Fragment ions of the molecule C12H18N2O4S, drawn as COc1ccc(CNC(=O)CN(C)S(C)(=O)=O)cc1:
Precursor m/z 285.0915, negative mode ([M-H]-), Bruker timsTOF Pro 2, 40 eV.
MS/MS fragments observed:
+ (<5%)	163.0605 208.0029
++ (5-30%)	106.0429 [C7H6O-] 107.0481 107.0508 [C7H7O-] 107.0542 107.0573 131.0348 134.0348 146.0621 [C9H8NO-]
+++ (>30%)	63.9627 [O2S-] 78.9862 [CH3O2S-] 120.0454 [C7H6NO-] 207.1123
